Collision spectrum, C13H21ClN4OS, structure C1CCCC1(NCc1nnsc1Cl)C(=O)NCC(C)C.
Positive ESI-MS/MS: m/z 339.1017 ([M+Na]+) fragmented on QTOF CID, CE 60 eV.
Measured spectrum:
{65.0385, 9}(C5H5+) {70.0666, 8}(C4H8N+) {80.0519, 9} {82.0640, 12}(C5H8N+) {84.0435, 7}(C4H6NO+) {94.0631, 7}(C4H9NNa+) {94.0659, 7}(C6H8N+) {95.0718, 13}(C6H9N+) {96.0810, 100}(C6H10N+) {98.0598, 20}(C5H8NO+) {112.0754, 9}(C6H10NO+) {169.0850, 7}
CCS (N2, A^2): 180.8
